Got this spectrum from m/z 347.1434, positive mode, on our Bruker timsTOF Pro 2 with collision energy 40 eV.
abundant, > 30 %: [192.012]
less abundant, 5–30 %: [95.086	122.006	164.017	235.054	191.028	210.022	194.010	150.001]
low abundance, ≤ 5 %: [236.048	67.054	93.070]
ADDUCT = [M+H]+
FORMULA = C18H22N2O3S
SMILES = Cc1oc(-c2cccs2)nc1C(=O)N1CCOC2(CCCCC2)C1
